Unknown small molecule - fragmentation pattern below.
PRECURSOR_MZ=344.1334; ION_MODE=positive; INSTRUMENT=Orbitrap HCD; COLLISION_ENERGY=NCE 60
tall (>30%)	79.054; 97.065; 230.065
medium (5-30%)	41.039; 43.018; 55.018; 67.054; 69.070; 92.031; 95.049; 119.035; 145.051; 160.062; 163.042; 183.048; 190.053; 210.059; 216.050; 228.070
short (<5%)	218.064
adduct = [M+H]+
neutral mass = 343.1256
precursor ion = C14H17F3N5O2+
fragments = 230.065 C8H7F3N5+; 228.070 C8H8F2N5O+; 210.059 C8H6F2N5+; 145.051 C7H5N4+; 97.065 C6H9O+; 79.054 C6H7+; 69.070 C5H9+; 43.018 C2H3O+
formula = C14H16F3N5O2
rdbe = 8
groups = aniline nitrogen, morpholine, imidazole, pyrimidine, trifluoromethyl
smiles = FC(F)(F)c1nc(N2CCOC3(CCCOC3)C2)c2[nH]cnc2n1
